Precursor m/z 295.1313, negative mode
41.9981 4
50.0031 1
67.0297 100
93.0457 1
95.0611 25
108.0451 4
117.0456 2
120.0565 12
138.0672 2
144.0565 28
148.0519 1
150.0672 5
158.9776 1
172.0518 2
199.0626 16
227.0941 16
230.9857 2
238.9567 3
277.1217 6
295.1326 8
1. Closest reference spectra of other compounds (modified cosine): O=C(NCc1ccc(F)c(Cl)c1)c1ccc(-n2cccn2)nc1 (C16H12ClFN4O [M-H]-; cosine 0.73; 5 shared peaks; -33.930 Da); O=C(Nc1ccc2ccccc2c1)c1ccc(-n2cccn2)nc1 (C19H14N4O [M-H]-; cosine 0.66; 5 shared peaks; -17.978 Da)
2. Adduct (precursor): [M-H]-
3. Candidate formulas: C15H16N6O (+0.1 ppm), C17H19F3O (-0.8 ppm), C12H25O6P (-1.0 ppm), C20H18F2 (+3.1 ppm); 17 CHNOPSFCl formulas within 5 ppm
4. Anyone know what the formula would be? C15H16N6O
5. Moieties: amide; pyridine; imidazole; pyrazole
6. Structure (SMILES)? CCc1cc(C(=O)NCc2cccnc2-n2ccnc2)n[nH]1
7. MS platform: Orbitrap ID-X
8. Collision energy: NCE 30%
